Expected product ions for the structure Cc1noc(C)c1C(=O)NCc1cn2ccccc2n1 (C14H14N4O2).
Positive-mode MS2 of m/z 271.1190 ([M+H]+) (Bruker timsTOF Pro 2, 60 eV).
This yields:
78.034 <43>  82.028 <17>  104.050 <3>  105.045 <100>  131.061 <45>
